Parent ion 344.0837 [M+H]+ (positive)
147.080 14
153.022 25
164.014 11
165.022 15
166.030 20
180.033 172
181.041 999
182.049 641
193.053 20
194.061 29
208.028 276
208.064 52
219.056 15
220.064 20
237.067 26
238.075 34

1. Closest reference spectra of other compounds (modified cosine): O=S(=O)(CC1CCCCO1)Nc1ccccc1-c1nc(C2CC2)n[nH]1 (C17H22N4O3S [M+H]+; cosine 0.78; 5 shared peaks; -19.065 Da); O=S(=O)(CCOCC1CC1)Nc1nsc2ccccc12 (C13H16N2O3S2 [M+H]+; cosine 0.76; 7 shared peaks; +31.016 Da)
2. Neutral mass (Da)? 343.0757
3. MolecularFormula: C14H18ClN3O3S
4. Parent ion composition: C14H19ClN3O3S+
5. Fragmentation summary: 238.075 C11H13ClN3O+, 208.064 C10H11ClN3+, 208.028 C9H7ClN3O+, 182.049 C8H9ClN3+, 180.033 C8H7ClN3+
6. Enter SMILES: O=S(=O)(C(C)C)C(C)C(=O)Nc1nc2cc(Cl)ccc2n1C
7. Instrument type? Bruker timsTOF Pro 2
8. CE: 40 eV
9. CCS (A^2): 177.7
